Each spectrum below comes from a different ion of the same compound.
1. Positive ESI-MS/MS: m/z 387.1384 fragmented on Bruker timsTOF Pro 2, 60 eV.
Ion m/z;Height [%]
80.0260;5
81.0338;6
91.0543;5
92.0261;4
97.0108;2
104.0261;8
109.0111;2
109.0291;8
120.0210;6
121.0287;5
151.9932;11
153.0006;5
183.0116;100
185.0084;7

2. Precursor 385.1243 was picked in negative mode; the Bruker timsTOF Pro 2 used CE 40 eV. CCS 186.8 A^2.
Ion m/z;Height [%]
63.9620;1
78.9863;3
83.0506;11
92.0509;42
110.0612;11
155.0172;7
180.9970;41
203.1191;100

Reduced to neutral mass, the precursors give 386.1311 from 387.1384 as [M+H]+; 386.1316 from 385.1243 as [M-H]-.
{"formula": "C20H22N2O4S", "fragments": "from the [M+H]+ precursor, 183.0116 C8H7O3S+, 151.9932 C7H4O2S+, 120.0210 C7H4O2+, 104.0261 C7H4O+, 81.0338 C5H5O+", "smiles": "CS(=O)(=O)c1ccccc1C(=O)N1CCCC(C(=O)Nc2ccccc2)C1"}
